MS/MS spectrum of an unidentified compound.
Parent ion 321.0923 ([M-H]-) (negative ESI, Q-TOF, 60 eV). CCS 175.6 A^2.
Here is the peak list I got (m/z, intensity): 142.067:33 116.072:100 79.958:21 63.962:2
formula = C15H18N2O4S
smiles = S(=O)(=O)(Cc1cccc2cccnc12)N(CCC)CC(=O)O
